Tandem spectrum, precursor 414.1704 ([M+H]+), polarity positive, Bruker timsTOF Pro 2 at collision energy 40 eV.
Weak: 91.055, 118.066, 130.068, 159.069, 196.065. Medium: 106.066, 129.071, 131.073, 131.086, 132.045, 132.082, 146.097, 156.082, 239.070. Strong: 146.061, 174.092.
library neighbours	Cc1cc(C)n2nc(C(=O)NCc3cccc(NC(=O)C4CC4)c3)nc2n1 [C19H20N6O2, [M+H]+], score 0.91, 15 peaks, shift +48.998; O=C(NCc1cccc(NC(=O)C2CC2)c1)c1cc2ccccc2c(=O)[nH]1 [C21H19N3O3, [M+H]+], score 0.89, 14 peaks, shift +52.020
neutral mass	413.1619
candidate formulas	C27H19N5 (-2.2 ppm), C21H24ClN5O2 (+3.1 ppm), C16H24FN7O3S (-3.4 ppm), C10H26F3N7O5S (-9.0 ppm); 127 CHNOPSFCl formulas within 10 ppm
formula	C21H24ClN5O2
fragments	174.092 C11H12NO+, 156.082 C11H10N+, 146.097 C10H12N+, 146.061 C9H8NO+, 132.082 C9H10N+, 132.045 C8H6NO+, 131.073 C9H9N+, 106.066 C7H8N+
diagnostic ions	91.055 = benzyl/tropylium
smiles	O=C(NCc1cccc(NC(=O)C2CC2)c1)c1nc(N2CCCCC2)ncc1Cl
